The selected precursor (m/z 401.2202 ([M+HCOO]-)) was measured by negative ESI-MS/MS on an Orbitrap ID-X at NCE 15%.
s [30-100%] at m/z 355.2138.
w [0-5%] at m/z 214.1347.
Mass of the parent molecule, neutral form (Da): 356.2212. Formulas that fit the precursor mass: C13H28N10S (+0.2 ppm), C20H28N4O2 (+2.2 ppm), C19H33ClN2O2 (-3.0 ppm), C10H26F2N10O2 (+3.3 ppm), C17H32ClF3N2 (+3.9 ppm); 18 CHNOPSFCl formulas within 5 ppm. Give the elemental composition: C20H28N4O2. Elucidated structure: CCNC(=O)CCCC(=O)N1CCCC(c2nc3ccc(C)cc3[nH]2)C1.
